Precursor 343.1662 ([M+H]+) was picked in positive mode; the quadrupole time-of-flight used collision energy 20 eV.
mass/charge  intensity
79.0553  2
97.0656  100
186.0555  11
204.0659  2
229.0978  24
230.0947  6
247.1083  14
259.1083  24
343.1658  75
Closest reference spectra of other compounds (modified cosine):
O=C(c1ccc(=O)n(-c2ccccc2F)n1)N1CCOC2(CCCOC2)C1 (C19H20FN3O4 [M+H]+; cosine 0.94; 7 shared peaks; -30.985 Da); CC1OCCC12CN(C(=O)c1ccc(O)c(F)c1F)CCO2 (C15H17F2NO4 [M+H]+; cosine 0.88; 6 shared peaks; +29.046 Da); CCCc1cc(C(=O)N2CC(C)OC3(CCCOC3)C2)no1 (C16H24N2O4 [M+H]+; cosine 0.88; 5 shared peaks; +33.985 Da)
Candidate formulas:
C19H22N2O4 (+2.8 ppm), C10H21F3N8S (+8.0 ppm), C9H26N8O2S2 (-9.0 ppm), C13H27ClN2O6 (+9.2 ppm); 57 CHNOPSFCl formulas within 10 ppm
MolecularFormula:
C19H22N2O4
Double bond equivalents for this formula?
10
Enter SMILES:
c1(-c2nc(C(=O)N3CCOC4(CCCOC4)C3)c(C)o2)ccccc1
